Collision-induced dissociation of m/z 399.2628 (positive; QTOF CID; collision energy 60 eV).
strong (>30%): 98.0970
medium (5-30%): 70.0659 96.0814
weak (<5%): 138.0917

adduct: [M+H]+
formula: C20H30N8O
fragments: 98.0970 C6H12N+; 96.0814 C6H10N+; 70.0659 C4H8N+
rdbe: 10
smiles: O=C(CCN1CCCCC1)NCC1CC2CCC(C1)N2c1nccn2nnnc12
